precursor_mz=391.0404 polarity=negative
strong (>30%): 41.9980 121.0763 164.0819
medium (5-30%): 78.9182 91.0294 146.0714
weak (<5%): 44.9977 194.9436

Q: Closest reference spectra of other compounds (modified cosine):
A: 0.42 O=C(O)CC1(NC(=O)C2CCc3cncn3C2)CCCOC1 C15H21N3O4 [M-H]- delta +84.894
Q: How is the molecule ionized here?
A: [M+HCOO]-
Q: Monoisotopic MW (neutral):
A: 346.0429
Q: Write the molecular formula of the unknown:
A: C15H15BrN4O
Q: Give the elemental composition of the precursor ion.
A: C16H16BrN4O3-
Q: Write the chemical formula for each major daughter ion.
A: 164.0819 C8H10N3O-; 121.0763 C7H9N2-; 41.9980 CNO-
Q: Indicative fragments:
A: 78.9182 = bromide; 41.9980 = cyanate
Q: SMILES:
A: C1CCCc2[nH]nc(C(=O)NN=Cc3ccc(Br)cc3)c21
Q: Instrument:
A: Orbitrap ID-X
Q: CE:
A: 60% (normalized)
